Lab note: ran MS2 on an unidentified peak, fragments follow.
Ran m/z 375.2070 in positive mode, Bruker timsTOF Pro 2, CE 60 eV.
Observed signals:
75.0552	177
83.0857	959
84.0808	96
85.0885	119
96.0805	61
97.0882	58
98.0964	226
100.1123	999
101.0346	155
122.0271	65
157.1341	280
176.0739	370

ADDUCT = [M+H]+
FORMULA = C16H30N4O4S
SMILES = C1(CNC(=O)NCC(=O)NC2CCCCC2)CCN(S(C)(=O)=O)CC1
